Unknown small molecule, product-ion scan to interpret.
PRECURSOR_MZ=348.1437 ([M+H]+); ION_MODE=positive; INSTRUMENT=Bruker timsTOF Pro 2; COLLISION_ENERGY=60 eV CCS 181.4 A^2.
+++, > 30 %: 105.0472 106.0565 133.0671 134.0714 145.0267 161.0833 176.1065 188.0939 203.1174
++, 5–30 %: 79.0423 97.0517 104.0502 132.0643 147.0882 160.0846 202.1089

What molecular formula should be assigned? C17H16F3N5
2D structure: CN(C)c1ncn(-c2cccc(NCc3cc(F)c(F)c(F)c3)c2)n1
